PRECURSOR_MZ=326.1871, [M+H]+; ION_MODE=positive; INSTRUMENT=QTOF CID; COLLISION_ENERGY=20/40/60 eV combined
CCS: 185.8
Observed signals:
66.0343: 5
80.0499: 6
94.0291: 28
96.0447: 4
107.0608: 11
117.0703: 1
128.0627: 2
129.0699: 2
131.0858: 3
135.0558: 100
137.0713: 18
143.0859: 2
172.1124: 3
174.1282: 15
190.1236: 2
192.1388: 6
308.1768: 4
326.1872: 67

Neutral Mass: 325.1790
Precursor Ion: C19H24N3O2+
Fragments: 174.1282 C12H16N+; 137.0713 C7H9N2O+; 135.0558 C7H7N2O+
Formula: C19H23N3O2
Rdbe: 10
Groups: amide, alcohol, benzene ring, piperidine, pyrimidine
Smiles: c1(C)ncc(C(=O)N2CCC(c3ccccc3CO)CC2)c(C)n1
